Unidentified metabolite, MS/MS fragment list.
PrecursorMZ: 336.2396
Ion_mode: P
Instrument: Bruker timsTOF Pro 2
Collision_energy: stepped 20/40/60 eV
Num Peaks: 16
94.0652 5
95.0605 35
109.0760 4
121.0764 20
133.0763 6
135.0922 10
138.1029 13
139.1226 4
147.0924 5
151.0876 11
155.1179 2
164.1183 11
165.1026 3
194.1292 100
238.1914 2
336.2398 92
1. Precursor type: [M+H]+
2. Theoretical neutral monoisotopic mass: 335.2321
3. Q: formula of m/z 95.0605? C5H7N2+
4. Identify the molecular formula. C17H29N5O2
5. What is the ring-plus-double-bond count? 6
6. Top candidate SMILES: CN1CCN(C(=O)CCN2CC(CO)C(c3cnn(C)c3)C2)CC1
